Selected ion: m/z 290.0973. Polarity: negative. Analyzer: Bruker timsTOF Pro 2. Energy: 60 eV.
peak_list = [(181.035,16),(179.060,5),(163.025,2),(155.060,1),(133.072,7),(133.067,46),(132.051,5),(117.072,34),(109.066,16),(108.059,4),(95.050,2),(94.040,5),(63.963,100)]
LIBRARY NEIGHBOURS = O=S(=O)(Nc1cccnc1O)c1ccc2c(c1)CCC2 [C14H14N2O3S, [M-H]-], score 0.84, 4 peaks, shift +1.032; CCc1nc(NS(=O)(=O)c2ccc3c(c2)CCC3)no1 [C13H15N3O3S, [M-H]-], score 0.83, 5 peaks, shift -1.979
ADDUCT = [M-H]-
FORMULA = C14H17N3O2S
FRAGMENTS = 181.035 C9H9O2S-; 117.072 C9H9-; 63.963 O2S-
SMILES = CCc1cc(NS(=O)(=O)c2ccc3c(c2)CCC3)[nH]n1
